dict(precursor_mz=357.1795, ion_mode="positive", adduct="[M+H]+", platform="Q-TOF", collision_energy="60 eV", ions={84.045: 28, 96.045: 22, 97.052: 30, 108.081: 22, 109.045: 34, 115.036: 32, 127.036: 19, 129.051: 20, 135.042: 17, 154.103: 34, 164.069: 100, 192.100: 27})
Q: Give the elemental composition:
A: C18H23F3N2O2
Q: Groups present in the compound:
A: amide; piperidine; trifluoromethyl
Q: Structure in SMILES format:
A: Cc1nc(CC2CC2)oc1C(=O)N1CCC(C(F)(F)F)C2(CCC2)C1
